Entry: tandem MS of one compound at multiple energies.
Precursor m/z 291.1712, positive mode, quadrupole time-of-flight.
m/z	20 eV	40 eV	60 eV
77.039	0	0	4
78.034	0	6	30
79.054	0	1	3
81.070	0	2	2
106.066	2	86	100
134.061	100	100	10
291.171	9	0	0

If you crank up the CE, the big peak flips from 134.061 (C8H8NO+) to 106.066 (C7H8N+).
1. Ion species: [M+H]+
2. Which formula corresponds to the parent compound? C16H22N2O3
3. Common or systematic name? methyl 1-[3-(pyridin-2-yl)propanamido]cyclohexane-1-carboxylate
4. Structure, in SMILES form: COC(=O)C1(NC(=O)CCc2ccccn2)CCCCC1
